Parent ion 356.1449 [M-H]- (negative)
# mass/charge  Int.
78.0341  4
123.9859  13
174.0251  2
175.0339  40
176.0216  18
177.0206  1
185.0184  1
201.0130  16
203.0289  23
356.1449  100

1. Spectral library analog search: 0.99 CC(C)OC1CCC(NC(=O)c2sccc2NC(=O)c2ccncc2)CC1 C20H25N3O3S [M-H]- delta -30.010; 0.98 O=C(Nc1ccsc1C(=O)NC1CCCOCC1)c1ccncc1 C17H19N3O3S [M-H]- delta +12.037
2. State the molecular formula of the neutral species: C19H23N3O2S
3. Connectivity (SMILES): N(C(=O)c1ccncc1)c1ccsc1C(=O)NC1CCC(CC)CC1
4. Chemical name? N-{2-[(4-ethylcyclohexyl)carbamoyl]thiophen-3-yl}pyridine-4-carboxamide
5. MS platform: Bruker timsTOF Pro 2
6. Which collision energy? stepped 20/40/60 eV
7. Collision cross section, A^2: 184.6
